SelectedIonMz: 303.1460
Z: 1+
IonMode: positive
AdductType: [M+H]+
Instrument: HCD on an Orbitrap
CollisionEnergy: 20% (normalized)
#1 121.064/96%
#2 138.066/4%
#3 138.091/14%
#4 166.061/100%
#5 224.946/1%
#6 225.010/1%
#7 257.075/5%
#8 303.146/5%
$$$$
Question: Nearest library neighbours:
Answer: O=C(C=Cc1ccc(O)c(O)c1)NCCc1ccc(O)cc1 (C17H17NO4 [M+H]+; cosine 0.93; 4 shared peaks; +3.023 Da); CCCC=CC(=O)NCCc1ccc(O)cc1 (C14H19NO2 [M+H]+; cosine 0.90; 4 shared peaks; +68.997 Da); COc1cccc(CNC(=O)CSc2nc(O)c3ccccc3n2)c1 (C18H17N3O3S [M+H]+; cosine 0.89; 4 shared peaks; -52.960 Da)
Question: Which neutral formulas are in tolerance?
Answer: C15H18N4O3 (+2.8 ppm), C14H23ClN2O3 (-3.3 ppm), C13H20F2N4S (+3.5 ppm); 15 CHNOPSFCl formulas within 5 ppm
Question: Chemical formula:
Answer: C15H18N4O3
Question: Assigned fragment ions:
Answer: 166.061 C7H8N3O2+, 138.091 C8H12NO+, 138.066 C6H8N3O+, 121.064 C8H9O+
Question: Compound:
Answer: 2-(2-AMINO-4-METHYL-6-OXO-1,6-DIHYDROPYRIMIDIN-1-YL)-N-[(2-METHOXYPHENYL)METHYL]ACETAMIDE
Question: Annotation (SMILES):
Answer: COc1ccccc1CNC(=O)Cn1c(N)nc(C)cc1=O
